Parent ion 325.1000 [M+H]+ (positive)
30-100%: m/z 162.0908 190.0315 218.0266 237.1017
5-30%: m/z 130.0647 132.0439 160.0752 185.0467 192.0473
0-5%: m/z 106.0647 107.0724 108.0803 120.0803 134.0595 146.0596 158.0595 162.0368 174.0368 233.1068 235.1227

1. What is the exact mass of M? 324.0932
2. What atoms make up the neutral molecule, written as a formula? C18H16N2O2S
3. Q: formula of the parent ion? C18H17N2O2S+
4. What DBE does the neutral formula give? 12
5. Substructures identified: lactam, thioether, benzene ring
6. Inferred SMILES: Cc1ccc(N2C(=O)CCSC23C(=O)Nc2ccccc23)cc1
7. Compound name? 2,4'-dioxo-3'-(4-methylphenyl)-spiro[indoline-3,2'-[1,3]-thiazinane]
8. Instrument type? Orbitrap ID-X
9. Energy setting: 30% (normalized)
